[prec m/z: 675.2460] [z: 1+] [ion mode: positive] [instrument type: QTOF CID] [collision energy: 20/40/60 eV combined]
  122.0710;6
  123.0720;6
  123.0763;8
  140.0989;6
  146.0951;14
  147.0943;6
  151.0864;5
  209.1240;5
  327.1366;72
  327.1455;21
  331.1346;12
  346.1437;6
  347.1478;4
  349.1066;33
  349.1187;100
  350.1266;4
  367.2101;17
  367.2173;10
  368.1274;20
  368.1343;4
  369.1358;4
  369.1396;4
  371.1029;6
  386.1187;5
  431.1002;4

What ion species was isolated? [2M+Na]+
Give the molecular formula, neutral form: C16H15FN6O
Which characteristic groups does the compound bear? amide, benzene ring, pyrazole, aryl fluoride
Q: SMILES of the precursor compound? O=C(NCc1nnc2n1CCC2)c1cc(-c2ccc(F)cc2)[nH]n1
